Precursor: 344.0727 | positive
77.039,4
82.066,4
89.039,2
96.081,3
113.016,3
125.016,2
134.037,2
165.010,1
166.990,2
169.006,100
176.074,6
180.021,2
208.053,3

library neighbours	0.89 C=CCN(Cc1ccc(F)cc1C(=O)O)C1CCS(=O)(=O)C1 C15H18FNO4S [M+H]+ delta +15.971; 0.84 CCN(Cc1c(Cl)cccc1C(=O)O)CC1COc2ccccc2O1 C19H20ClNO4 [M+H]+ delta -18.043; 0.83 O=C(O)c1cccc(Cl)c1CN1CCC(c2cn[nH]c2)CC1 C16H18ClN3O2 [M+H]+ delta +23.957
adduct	[M+H]+
neutral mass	343.0645
formula	C15H18ClNO4S
fragments	176.074 C7H14NO2S+, 169.006 C8H6ClO2+, 82.066 C5H8N+
groups	carboxylic acid, sulfone, tertiary amine, benzene ring, aryl chloride
smiles	O=S1(=O)CCC(N(Cc2c(Cl)cccc2C(=O)O)C2CC2)C1
instrument	Bruker timsTOF Pro 2
collision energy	40 eV
ccs	168.5
